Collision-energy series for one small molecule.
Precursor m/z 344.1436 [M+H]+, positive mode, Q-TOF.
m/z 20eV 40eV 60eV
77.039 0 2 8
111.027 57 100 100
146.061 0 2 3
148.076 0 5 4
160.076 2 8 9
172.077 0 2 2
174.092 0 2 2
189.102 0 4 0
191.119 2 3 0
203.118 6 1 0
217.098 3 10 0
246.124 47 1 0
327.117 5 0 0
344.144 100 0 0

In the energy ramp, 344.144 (C18H22N3O2S+) starts as the base peak and 111.027 (C6H7S+) ends as it.
1. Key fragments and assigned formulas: 246.124 C13H16N3O2+, 111.027 C6H7S+
2. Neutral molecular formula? C18H21N3O2S
3. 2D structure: c1(C)cscc1CNC(=O)N1CC2CC(C1)c1cccc(=O)n1C2
